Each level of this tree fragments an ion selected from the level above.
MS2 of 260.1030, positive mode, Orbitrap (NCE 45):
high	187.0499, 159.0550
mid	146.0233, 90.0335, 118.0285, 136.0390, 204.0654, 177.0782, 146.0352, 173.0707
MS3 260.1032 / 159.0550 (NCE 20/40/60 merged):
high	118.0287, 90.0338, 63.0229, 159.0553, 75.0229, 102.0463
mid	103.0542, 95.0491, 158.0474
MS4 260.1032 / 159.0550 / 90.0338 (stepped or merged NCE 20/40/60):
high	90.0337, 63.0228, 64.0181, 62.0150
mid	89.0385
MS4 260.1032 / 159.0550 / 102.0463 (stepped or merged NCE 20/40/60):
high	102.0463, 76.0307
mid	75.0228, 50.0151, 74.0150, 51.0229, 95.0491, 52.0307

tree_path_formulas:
C13H14N3O3+, minus C4H7NO2 gives C9H7N2O+, minus C3H3NO gives C6H4N+
Question: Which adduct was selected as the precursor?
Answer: [M+H]+
Question: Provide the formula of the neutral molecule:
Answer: C13H13N3O3
Question: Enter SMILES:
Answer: Cc1nnc(-c2cccc(C(=O)N3CC(O)C3)c2)o1
